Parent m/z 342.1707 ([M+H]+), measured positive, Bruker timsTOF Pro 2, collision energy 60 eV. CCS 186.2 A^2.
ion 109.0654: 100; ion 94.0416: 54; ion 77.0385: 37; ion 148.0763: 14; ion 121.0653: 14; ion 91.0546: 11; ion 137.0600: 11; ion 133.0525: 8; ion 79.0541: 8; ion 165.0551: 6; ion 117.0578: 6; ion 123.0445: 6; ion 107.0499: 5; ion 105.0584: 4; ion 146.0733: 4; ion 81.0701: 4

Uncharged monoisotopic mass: 341.1627
Predicted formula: C20H23NO4
Write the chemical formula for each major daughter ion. 109.0654 C7H9O+; 94.0416 C6H6O+; 77.0385 C6H5+
For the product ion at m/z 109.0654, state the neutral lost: C13H15NO3
Which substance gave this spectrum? 2-(3-methoxyphenyl)-2-[3-(4-methoxyphenyl)pyrrolidin-1-yl]acetic acid
Give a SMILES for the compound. COc1ccc(C2CCN(C(C(=O)O)c3cccc(OC)c3)C2)cc1
